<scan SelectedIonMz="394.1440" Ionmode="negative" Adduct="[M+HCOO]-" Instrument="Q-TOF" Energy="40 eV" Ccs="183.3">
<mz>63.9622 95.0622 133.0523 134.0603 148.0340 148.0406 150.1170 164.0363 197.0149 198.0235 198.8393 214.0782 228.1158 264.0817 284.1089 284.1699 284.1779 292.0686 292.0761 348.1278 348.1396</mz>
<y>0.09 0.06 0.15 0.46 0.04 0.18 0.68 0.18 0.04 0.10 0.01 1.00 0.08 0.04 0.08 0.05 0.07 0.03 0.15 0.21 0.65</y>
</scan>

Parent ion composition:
C18H24N3O5S-
Formula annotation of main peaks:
348.1396 C17H22N3O3S-; 214.0782 C9H14N2O2S-; 150.1170 C9H14N2-
Deduce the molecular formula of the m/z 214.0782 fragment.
C9H14N2O2S-
Formula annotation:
C17H23N3O3S
Functional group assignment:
amide, benzene ring, imidazole
Compound:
3-({[4,5-dimethyl-1-(2-methylpropyl)-1H-imidazol-2-yl]sulfonyl}methyl)benzamide
2D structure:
Cc1nc(S(=O)(=O)Cc2cccc(C(N)=O)c2)n(CC(C)C)c1C
